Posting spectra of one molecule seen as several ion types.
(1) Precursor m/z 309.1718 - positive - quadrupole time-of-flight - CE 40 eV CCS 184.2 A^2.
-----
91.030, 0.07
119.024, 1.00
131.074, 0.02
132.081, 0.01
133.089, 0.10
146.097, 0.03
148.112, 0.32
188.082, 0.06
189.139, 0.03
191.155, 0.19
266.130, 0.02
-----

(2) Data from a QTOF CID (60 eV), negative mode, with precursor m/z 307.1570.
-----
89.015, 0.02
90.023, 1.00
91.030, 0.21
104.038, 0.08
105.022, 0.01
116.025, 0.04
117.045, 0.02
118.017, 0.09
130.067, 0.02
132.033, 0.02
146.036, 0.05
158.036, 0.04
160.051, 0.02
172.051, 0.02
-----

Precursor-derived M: 308.1645 from 309.1718 as [M+H]+; 308.1643 from 307.1570 as [M-H]-.
Top-ranked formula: C18H20N4O
Q: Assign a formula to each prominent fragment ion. from the [M+H]+ precursor, 191.155 C12H19N2+; 148.112 C10H14N+; 133.089 C9H11N+; 119.024 C6H3N2O+; 91.030 C5H3N2+
Structural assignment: Cc1ccc(C)c(N2CCN(C(=O)c3c[nH]c(C#N)c3)CC2)c1
